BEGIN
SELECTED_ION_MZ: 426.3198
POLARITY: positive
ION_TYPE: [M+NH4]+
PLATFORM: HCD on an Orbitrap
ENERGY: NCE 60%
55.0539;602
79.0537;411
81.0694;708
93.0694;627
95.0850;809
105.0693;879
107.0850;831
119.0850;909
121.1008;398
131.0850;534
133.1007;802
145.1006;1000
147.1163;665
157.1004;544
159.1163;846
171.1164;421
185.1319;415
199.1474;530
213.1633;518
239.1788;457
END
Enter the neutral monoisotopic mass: 408.2876. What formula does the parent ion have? C24H44NO5+. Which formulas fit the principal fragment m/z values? 159.1163 C12H15+, 145.1006 C11H13+, 119.0850 C9H11+, 107.0850 C8H11+, 105.0693 C8H9+. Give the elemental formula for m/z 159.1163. C12H15+. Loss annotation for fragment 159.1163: C12H29NO5. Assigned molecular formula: C24H40O5. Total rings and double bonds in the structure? 5. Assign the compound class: Steroids and steroid derivatives / Bile acids, alcohols and derivatives. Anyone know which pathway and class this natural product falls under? Terpenoids / Steroids / Cholane steroids. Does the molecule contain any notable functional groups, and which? carboxylic acid, alcohol, steroid-type tetracycle. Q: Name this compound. cholic acid. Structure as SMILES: CC(CCC(=O)O)C1CCC2C3C(O)CC4CC(O)CCC4(C)C3CC(O)C12C. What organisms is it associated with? Homo sapiens, Caenorhabditis elegans.
